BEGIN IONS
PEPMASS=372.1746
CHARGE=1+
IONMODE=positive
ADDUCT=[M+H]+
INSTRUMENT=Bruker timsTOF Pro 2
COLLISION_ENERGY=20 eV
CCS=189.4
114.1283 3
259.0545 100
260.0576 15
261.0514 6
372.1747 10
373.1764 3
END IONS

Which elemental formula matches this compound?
C20H25N3O2S
Annotated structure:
C1CCCC(CC)N1C(=O)CSc1nc2ccccc2c(=O)n1CC=C
